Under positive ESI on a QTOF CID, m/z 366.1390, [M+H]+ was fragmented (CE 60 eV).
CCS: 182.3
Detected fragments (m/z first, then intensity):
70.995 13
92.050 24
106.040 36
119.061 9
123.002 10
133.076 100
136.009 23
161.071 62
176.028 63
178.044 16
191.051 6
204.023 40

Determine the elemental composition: C19H19N5OS
Functional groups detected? amide, aniline nitrogen, benzene ring, thiazole, pyrimidine
Tentative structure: Cc1nc(-c2ncccn2)sc1C(=O)N1CCCN(C)c2ccccc21
